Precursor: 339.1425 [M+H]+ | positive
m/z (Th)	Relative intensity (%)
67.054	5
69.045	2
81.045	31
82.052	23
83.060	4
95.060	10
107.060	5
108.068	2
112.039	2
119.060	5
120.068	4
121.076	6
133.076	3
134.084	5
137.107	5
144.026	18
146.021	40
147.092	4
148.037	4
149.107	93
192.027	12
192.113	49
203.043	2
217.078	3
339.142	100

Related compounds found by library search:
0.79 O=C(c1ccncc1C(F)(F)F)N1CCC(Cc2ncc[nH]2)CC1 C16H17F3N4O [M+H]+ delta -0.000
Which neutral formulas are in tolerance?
C16H17F3N4O (-0.7 ppm), C8H21F3N6O3S (+1.3 ppm), C14H22N6S2 (+1.4 ppm); 29 CHNOPSFCl formulas within 5 ppm
Formula:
C16H17F3N4O
Formula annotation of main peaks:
192.113 C10H14N3O+, 149.107 C9H13N2+, 146.021 C6H3F3N+, 137.107 C8H13N2+, 121.076 C7H9N2+, 95.060 C5H7N2+, 82.052 C4H6N2+, 81.045 C4H5N2+
What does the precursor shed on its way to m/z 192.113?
C6H4F3N
Propose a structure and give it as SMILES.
O=C(c1ncccc1C(F)(F)F)N1CCC(Cc2ncc[nH]2)CC1
MS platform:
Orbitrap ID-X, MSn scans merged into one pseudo-MS2
Collision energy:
stepped or merged NCE 20/40/45/60
